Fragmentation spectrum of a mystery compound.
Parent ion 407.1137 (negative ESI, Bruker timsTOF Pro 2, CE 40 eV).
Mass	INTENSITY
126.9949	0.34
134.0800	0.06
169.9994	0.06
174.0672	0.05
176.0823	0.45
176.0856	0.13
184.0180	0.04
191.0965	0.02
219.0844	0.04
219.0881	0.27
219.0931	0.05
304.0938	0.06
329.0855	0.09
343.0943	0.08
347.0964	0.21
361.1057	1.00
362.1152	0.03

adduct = [M+HCOO]-
formula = C17H19ClN4O3
smiles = Clc1ccc(C(=O)NCC2CCn3ncc(C(N)=O)c3C2)c(OC)c1
